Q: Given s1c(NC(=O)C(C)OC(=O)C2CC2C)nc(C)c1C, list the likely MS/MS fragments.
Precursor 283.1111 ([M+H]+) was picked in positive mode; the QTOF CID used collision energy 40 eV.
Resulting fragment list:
83.0497 26
87.0268 8
128.0533 7
129.0489 18
155.0643 100
201.0704 2
